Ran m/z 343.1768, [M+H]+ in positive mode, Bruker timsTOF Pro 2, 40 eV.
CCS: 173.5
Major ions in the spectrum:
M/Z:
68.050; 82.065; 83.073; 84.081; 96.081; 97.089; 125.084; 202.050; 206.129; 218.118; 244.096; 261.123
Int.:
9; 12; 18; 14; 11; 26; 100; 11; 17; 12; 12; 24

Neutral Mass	342.1692
Candidate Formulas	C18H22N4O3 (+1.0 ppm), C10H27ClN8OS (-6.4 ppm), C16H21F3N4O (+8.1 ppm), C16H32Cl2O3 (-9.7 ppm); 49 CHNOPSFCl formulas within 10 ppm
Formula	C18H22N4O3
Smiles	Cc1cnn(CC2CCCN2C(=O)COc2cccc(C(N)=O)c2)c1
Name	3-(2-{2-[(4-methyl-1H-pyrazol-1-yl)methyl]pyrrolidin-1-yl}-2-oxoethoxy)benzamide
